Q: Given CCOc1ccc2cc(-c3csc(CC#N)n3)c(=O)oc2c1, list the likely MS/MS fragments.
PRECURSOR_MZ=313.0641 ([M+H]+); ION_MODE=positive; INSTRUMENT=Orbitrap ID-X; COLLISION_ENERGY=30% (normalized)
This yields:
(313.0643 | 1.00), (286.0534 | 0.17), (285.0331 | 0.42), (258.0220 | 0.13)
